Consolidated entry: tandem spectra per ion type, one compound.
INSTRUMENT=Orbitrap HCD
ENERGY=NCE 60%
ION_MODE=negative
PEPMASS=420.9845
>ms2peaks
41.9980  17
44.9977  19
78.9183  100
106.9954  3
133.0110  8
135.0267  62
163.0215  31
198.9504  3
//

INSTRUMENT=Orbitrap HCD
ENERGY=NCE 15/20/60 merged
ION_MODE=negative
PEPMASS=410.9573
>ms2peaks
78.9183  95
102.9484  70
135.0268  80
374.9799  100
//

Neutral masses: 375.9863 from 420.9845 as [M+HCOO]-, 375.9879 from 410.9573 as [M+Cl]-.
What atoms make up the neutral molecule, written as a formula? C16H13BrN2O2S. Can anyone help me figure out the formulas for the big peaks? from the [M+Cl]- precursor, 374.9799 C16H12BrN2O2S-; 135.0268 C8H7S-; 78.9183 Br-. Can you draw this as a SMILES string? O=C(NCC(c1ccsc1)c1ccco1)c1cncc(Br)c1. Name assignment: 5-bromo-N-[2-(furan-2-yl)-2-(thiophen-3-yl)ethyl]pyridine-3-carboxamide.
